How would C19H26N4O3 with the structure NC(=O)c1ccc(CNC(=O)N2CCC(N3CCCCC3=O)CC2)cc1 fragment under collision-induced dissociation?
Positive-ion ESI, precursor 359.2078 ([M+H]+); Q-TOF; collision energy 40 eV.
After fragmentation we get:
[209.129 100] C11H17N2O2+;
[138.092 35] C8H12NO+;
[100.076 25] C5H10NO+;
[181.098 13] C9H13N2O2+;
[166.123 11] C10H16NO+;
[183.150 10] C10H19N2O+;
[84.081 8] C5H10N+;
[134.060 3] C8H8NO+;
[160.039 3] C9H6NO2+;
[82.065 2] C5H8N+;
[106.066 2] C7H8N+;
[110.097 2] C7H12N+;
[110.060 2] C6H8NO+
